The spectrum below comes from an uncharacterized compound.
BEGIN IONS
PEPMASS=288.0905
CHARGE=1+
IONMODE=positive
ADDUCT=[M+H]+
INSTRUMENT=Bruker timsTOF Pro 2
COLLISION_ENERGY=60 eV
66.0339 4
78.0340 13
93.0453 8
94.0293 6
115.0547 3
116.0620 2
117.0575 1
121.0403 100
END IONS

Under [M+H]+, neutral M equals 288.0905 - 1.0073 = 287.0832 Da.
Accurate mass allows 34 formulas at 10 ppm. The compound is C15H14ClN3O (+2.4 ppm, 10 rings plus double bonds).
Fragment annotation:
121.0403 C6H5N2O+, loss of C9H10ClN
93.0453 C5H5N2+, loss of C10H10ClNO
78.0340 C5H4N+, loss of C10H11ClN2O
66.0339 C4H4N+, loss of C11H11ClN2O
Substructures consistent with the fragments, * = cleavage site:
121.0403 *C(=O)Nc1cccnc1
93.0453 *Nc1cccnc1
78.0340 *c1cccnc1
The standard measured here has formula C15H14ClN3O and structure O=C(Nc1cccnc1)N1CCc2c(Cl)cccc2C1.
Remember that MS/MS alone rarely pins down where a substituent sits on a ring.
